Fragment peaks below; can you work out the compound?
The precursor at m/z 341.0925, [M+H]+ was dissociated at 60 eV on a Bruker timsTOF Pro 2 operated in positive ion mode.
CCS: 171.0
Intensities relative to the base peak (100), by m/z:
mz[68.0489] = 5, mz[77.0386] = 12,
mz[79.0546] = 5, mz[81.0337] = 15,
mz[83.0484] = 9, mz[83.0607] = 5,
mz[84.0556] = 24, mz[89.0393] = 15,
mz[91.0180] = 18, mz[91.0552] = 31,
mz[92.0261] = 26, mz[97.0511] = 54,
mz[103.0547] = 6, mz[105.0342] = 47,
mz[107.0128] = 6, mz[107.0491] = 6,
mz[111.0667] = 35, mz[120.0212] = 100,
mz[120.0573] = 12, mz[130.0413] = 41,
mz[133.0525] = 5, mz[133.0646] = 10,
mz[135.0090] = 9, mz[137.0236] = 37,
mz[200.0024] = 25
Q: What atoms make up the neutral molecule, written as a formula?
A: C13H16N4O5S
Q: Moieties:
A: carboxylic acid, sulfonamide, benzene ring
Q: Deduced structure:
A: CCOc1ccc(S(=O)(=O)NCc2cnnn2C)cc1C(=O)O
